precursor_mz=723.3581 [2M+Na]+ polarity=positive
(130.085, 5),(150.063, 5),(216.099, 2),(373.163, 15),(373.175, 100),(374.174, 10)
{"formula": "C18H26N2O5", "precursor_ion": "C36H52N4NaO10+", "fragments": "130.085 C6H12NO2+", "smiles": "CCN(Cc1ccc2c(c1)OCCO2)C(=O)CN1CC(O)CC1CO", "instrument": "Bruker timsTOF Pro 2", "collision_energy": "60 eV", "ccs": "261.5"}
